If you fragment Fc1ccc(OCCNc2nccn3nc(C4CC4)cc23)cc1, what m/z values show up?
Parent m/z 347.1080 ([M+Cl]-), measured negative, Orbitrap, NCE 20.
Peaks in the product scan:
144.0555 100
133.0398 77
92.0497 54
